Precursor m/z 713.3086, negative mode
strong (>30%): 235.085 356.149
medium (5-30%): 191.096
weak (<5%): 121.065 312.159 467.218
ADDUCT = [2M-H]-
NEUTRAL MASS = 357.1576
FORMULA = C20H23NO5
SMILES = Cc1ccc(OCc2ccc(C(=O)N3CCCC(C(=O)O)C3)o2)c(C)c1
NAME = 1-{5-[(2,4-dimethylphenoxy)methyl]furan-2-carbonyl}piperidine-3-carboxylic acid
INSTRUMENT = Bruker timsTOF Pro 2
COLLISION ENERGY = 20/40/60 eV combined
CCS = 259.9
